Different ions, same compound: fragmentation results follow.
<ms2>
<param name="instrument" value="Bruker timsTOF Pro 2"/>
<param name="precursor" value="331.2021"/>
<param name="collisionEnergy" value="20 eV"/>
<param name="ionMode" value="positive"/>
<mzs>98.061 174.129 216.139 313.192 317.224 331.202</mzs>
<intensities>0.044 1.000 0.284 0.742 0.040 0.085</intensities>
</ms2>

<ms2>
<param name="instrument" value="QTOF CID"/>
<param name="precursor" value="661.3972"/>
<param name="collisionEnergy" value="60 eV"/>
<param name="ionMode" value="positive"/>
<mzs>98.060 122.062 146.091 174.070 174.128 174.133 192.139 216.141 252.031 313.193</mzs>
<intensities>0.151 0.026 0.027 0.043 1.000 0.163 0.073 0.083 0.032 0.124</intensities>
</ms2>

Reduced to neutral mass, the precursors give 330.1948 from 331.2021 as [M+H]+; 330.1950 from 661.3972 as [2M+H]+.
Formula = C19H26N2O3
Fragments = from the [2M+H]+ precursor, 216.141 C14H18NO+, 174.070 C11H10O2+, 98.060 C5H8NO+
Name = 6-(2-{4-[2-(hydroxymethyl)phenyl]piperidin-1-yl}-2-oxoethyl)piperidin-2-one
Smiles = O=C1CCCC(CC(=O)N2CCC(c3ccccc3CO)CC2)N1
